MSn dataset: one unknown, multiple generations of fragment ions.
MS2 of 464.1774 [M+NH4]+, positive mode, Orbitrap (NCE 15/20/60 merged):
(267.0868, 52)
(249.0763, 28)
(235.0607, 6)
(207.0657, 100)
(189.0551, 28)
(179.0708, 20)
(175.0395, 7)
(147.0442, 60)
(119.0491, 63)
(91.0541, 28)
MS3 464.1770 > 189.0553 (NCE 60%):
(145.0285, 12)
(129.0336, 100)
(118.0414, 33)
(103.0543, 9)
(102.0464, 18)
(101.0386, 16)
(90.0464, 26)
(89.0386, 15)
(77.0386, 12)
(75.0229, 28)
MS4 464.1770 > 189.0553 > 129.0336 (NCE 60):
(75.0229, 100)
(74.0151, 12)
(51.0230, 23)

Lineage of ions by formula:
C19H30NO12+ -(C8H21NO9)-> C11H9O3+ -(C2H4O2)-> C9H5O+
Give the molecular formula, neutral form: C19H26O12
Structure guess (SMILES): COC(=O)C1=COC(OC2OC(CO)C(O)C(O)C2O)C2C(COC(C)=O)=CC(O)C12
Name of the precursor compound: Daphylloside
Most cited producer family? Rubiaceae
